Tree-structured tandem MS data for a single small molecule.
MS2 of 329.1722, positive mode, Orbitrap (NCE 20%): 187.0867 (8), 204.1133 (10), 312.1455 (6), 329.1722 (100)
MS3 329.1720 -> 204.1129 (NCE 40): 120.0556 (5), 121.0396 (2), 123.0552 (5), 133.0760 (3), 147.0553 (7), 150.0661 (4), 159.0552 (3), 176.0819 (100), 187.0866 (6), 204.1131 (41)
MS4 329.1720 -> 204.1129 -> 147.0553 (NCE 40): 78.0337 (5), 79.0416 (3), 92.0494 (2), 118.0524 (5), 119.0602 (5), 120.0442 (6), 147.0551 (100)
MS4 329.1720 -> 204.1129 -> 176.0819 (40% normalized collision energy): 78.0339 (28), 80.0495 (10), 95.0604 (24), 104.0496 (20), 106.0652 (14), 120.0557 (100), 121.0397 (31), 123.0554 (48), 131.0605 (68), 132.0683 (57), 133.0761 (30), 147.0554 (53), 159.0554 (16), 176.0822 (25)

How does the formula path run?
C16H21N6O2+ -(C5H7N3O)-> C11H14N3O+ -(C3H7N)-> C8H7N2O+
C16H21N6O2+ -(C5H7N3O)-> C11H14N3O+ -(C2H4)-> C9H10N3O+
Adduct: [M+H]+
Formula: C16H20N6O2
Smiles: CNC(=O)c1ccn(C2CCCN(c3ccncc3C(N)=O)C2)n1
